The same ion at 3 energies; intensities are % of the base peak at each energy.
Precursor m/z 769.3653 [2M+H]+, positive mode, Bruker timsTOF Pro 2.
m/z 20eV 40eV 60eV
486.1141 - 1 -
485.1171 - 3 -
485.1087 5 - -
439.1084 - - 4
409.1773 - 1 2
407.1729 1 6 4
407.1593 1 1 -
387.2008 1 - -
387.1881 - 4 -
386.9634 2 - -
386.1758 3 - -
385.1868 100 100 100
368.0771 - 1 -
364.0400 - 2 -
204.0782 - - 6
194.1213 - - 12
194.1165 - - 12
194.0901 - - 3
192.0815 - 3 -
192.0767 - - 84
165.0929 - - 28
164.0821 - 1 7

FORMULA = C20H24N4O4
NAME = N-(6-aminopyridin-3-yl)-1-[2-(3,4-dimethoxyphenyl)ethyl]-5-oxopyrrolidine-3-carboxamide
SMILES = N(C(=O)C1CC(=O)N(CCc2ccc(OC)c(OC)c2)C1)c1ccc(N)nc1
